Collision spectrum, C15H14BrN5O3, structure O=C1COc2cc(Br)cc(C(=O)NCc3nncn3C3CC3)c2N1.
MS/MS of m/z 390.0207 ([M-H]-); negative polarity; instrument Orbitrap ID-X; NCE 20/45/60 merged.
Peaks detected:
78.9183 : 100 (Br-), 195.9395 : 4 (C7H3BrNO-), 197.9552 : 65 (C7H5BrNO-), 225.9500 : 49 (C8H5BrNO2-), 390.0205 : 78 (C15H13BrN5O3-)
